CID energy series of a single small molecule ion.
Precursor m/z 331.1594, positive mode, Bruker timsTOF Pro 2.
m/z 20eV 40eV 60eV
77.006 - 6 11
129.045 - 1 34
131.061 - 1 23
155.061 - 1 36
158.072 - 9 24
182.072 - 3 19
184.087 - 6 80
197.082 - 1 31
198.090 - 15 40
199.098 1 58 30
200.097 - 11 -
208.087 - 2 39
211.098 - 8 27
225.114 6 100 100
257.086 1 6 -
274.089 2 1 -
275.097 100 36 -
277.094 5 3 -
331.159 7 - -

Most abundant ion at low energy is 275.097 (C13H15N4OS+); at high energy it is 225.114 (C13H13N4+).
1. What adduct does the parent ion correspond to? [M+H]+
2. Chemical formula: C17H22N4OS
3. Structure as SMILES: Cc1cc2nc(NCCS(=O)C(C)(C)C)c3ccccc3n2n1
